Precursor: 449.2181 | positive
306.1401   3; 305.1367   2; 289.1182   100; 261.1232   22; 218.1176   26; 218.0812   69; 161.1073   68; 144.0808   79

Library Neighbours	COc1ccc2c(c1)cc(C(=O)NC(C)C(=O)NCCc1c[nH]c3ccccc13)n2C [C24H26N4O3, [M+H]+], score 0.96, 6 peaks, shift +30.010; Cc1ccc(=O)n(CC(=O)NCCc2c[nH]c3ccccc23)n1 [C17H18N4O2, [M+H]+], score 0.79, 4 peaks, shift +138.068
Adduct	[M+H]+
Formula	C25H28N4O4
Fragments	289.1182 C15H17N2O4+; 218.0812 C12H12NO3+; 144.0808 C10H10N+
Smiles	COc1ccc(OC)c2c1cc(C(=O)NC(C)C(=O)NCCc1c[nH]c3ccccc13)n2C
Instrument	Orbitrap ID-X
Collision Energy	NCE 20
